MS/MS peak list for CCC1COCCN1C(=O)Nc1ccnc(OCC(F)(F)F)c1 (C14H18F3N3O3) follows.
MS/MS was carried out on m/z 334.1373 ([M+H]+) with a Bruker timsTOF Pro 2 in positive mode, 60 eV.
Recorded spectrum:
strong (>30%): 119.025 199.032
medium (5-30%): 76.019 91.030 108.033 136.028 137.035 219.039
CCS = 177.9
